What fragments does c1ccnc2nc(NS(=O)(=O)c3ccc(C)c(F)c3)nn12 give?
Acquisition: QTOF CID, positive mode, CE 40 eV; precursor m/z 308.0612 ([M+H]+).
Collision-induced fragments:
```
80.038 2.2
95.048 3.4
109.045 6.2
134.046 2.4
135.055 100.0
149.052 15.9
201.070 6.0
242.084 6.1
```
